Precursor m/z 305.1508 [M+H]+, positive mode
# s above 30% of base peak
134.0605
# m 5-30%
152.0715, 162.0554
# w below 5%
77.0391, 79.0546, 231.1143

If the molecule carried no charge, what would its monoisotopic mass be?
304.1423
Assigned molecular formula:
C16H20N2O4
Parent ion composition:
C16H21N2O4+
Assign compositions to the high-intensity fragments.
162.0554 C9H8NO2+; 152.0715 C8H10NO2+; 134.0605 C8H8NO+
Annotation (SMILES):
CCOC(=O)C1CCCN1C(=O)c1cc2c(cn1)OCCC2
Which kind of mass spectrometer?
Bruker timsTOF Pro 2
CE:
40 eV
